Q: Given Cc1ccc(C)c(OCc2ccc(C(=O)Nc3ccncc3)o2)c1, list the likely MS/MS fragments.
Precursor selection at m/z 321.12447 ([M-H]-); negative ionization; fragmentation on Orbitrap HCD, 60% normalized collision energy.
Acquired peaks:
- above 30% of base peak: 171.05550 [C10H7N2O-], 199.05039 [C11H7N2O2-], 121.06512 [C8H9O-], 200.05823 [C11H8N2O2-], 157.06502 [C11H9O-], 143.06070 [C9H7N2-], 122.02411 [C6H4NO2-]
- 5-30%: 94.02930 [C5H4NO-], 249.10199 [C16H13N2O-], 93.04514 [C5H5N2-], 80.02614 [C5H4O-]
